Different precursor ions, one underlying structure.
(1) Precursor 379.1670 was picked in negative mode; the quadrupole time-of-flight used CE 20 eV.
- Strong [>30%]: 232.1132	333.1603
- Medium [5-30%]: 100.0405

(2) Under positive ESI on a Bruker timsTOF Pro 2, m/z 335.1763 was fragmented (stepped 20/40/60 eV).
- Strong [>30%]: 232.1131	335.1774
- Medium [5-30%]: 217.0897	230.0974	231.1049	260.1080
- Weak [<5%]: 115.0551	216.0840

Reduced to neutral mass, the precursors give 334.1688 from 379.1670 as [M+HCOO]-, 334.1690 from 335.1763 as [M+H]+.
- Formula: C21H22N2O2
- Fragment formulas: from the [M+HCOO]- precursor, 333.1603 C21H21N2O2-; 232.1132 C17H14N-; 100.0405 C4H6NO2-
- Identify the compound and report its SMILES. c1ccccc1-c1c(CC(=O)NC(C)CO)c(C)nc2ccccc12
- Substance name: N-[(2S)-1-hydroxypropan-2-yl]-2-(2-methyl-4-phenylquinolin-3-yl)acetamide
